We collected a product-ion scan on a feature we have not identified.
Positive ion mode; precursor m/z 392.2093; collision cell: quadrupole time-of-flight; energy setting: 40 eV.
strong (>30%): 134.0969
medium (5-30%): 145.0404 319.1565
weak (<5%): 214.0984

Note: [M+H]+ assumed; M = 392.2093 - 1.0073 = 391.2020 Da.
65 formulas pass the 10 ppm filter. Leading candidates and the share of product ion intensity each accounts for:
C19H26FN5O3 +0.1 ppm, 100%
C17H28F3N5S +0.7 ppm, 100%
C22H25N5O2 +3.1 ppm, 100%
C17H26ClN9 +5.3 ppm, 100%
No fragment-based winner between C22H25N5O2 and C17H26ClN9; C22H25N5O2 is assigned (+3.1 ppm, RDBE 13).
With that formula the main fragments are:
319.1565 C19H19N4O+, loss of C3H7NO
145.0404 C8H5N2O+, loss of C14H21N3O
134.0969 C9H12N+, loss of C13H14N4O2
Our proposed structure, CN(C)C(C(=O)N1CCN(C(=O)c2ccc3[nH]cnc3c2)CC1)c1ccccc1, matches the formula C22H25N5O2.
